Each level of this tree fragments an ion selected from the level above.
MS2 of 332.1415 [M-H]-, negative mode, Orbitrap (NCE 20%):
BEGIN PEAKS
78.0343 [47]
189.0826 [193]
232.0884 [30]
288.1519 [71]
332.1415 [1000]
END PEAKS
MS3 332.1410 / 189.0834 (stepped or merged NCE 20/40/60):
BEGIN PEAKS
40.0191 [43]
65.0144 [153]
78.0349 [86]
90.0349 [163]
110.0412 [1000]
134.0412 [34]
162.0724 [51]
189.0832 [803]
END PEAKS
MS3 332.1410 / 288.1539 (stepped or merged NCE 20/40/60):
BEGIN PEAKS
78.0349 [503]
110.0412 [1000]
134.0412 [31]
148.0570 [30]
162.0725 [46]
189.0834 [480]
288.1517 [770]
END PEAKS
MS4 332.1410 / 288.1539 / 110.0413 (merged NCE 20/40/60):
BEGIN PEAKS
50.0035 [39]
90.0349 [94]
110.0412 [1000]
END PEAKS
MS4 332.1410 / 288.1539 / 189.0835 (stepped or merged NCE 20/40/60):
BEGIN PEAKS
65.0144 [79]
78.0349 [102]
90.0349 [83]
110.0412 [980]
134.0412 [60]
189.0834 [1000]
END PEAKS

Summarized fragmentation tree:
C17H19FN3O3-, minus C6H9NO3 gives C11H10FN2-
C17H19FN3O3-, minus CO2 gives C16H19FN3O-, minus C5H9NO gives C11H10FN2-
formula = C17H20FN3O3
smiles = CCc1c(C(=O)NCC(C)CC(=O)O)cnn1-c1ccc(F)cc1
